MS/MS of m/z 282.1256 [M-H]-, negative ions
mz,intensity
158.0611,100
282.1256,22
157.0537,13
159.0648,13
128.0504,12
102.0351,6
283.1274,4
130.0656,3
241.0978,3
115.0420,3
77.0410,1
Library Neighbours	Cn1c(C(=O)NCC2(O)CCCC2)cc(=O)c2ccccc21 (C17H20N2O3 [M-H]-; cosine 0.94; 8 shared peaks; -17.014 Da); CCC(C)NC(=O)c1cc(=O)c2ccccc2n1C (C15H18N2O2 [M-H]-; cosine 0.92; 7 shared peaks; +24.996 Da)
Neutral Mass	283.1321
Formula	C16H17N3O2
Precursor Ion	C16H16N3O2-
Smiles	CCC(CC#N)NC(=O)c1cc(=O)c2ccccc2n1C
Instrument	Bruker timsTOF Pro 2
Collision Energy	stepped 20/40/60 eV
Ccs	168.3
